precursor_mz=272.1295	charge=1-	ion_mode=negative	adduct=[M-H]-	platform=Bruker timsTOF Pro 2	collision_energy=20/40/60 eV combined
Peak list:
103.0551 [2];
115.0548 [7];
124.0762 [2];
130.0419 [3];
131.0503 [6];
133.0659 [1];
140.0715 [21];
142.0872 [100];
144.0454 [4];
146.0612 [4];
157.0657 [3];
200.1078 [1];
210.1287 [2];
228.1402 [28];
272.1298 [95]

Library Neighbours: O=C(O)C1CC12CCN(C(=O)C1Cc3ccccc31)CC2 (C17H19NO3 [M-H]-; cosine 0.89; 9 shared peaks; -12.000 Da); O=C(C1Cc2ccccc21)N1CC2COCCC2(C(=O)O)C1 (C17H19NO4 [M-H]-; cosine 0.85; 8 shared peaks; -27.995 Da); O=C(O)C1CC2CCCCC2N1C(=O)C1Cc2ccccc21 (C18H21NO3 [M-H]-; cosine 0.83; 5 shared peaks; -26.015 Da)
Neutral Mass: 273.1365
Formula: C16H19NO3
Neutral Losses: CO2 (carbon dioxide) to 228.1402
Groups: carboxylic acid; amide; benzene ring; piperidine
Smiles: CC1CC(C(=O)O)CCN1C(=O)C1Cc2ccccc21
Name: rac-(2R,4R)-1-{bicyclo[4.2.0]octa-1,3,5-triene-7-carbonyl}-2-methylpiperidine-4-carboxylic acid
